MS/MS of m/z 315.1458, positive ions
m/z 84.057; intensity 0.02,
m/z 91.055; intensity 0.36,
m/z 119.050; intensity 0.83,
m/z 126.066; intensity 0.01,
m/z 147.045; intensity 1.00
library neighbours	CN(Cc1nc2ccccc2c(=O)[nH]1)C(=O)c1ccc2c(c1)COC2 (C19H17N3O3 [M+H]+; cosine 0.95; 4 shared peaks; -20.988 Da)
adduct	[M+H]+
formula	C16H18N4O3
rdbe	10
smiles	Cn1ncnc1C1COCCN1C(=O)c1ccc2c(c1)COC2
instrument	Bruker timsTOF Pro 2
collision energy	40 eV
